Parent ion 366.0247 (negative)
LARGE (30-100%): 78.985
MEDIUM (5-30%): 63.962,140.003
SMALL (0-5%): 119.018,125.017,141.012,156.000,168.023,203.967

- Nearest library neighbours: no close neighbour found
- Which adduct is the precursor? [M-H]-
- From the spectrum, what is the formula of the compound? C13H18ClNO5S2
- Looking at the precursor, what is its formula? C13H17ClNO5S2-
- Peak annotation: 125.017 C7H6Cl-, 78.985 CH3O2S-, 63.962 O2S-
- Which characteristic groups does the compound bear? sulfone, methoxy, sulfonamide, benzene ring, aryl chloride
- Putative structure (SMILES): COc1cc(C)c(S(=O)(=O)NCC2(S(C)(=O)=O)CC2)cc1Cl
- Which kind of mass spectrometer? Bruker timsTOF Pro 2
- Which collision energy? 60 eV
- Collision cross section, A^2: 181.5
